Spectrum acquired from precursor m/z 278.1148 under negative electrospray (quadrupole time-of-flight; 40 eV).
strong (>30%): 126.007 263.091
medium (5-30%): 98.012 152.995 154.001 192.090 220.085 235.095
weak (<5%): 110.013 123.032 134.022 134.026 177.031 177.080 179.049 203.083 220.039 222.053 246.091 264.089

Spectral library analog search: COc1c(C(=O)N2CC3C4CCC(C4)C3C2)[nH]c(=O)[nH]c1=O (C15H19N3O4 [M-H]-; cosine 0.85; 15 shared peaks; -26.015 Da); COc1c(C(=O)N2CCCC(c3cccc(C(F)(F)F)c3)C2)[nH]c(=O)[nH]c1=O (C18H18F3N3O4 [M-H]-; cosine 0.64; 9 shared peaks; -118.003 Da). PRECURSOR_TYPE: [M-H]-. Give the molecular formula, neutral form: C13H17N3O4. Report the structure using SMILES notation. COc1c(C(=O)N2CC3CCCC3C2)[nH]c(=O)[nH]c1=O.
